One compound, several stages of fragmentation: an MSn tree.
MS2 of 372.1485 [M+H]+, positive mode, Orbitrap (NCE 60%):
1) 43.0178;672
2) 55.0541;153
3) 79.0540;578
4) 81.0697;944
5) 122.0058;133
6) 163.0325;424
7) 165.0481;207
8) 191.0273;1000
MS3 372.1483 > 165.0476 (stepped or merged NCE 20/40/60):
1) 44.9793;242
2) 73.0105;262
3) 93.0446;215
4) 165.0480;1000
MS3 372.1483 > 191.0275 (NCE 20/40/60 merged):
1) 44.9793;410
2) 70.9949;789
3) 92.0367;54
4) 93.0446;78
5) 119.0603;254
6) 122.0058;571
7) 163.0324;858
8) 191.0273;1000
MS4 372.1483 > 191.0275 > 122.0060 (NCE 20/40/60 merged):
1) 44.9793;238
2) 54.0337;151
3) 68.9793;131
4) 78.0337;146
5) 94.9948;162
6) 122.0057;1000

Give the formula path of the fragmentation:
C18H22N5O2S+ -(C10H13N3O2)-> C8H9N2S+
C18H22N5O2S+ -(C9H15N3O)-> C9H7N2OS+
Formula	C18H21N5O2S
Smiles	c1nn(CC2CCCCO2)cc1NC(=O)c1sc(-n2cccc2)nc1C
